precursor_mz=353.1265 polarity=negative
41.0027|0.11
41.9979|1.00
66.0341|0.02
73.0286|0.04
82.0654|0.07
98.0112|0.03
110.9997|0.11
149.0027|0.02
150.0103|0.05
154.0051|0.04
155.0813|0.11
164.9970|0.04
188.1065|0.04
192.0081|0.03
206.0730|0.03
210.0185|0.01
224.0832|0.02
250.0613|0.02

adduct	[M-H]-
neutral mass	354.1346
candidate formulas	C11H24ClN6O3P (+0.5 ppm), C17H23ClN2O4 (-2.4 ppm), C16H26ClF2O2P (+3.0 ppm), C15H22ClF3N2O2 (+4.5 ppm); 36 CHNOPSFCl formulas within 5 ppm
formula	C17H23ClN2O4
precursor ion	C17H22ClN2O4-
fragments	155.0813 C7H11N2O2-; 154.0051 C7H5ClNO-; 150.0103 C8H5ClN-; 110.9997 C6H4Cl-; 82.0654 C5H8N-; 73.0286 C3H5O2-; 41.9979 CNO-; 41.0027 C2HO-
diagnostic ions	41.9979 = cyanate
rdbe	7
smiles	COC(=O)CCNC(=O)C(CC(C)C)NC(=O)c1ccc(Cl)cc1
instrument	Orbitrap ID-X
collision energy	NCE 60
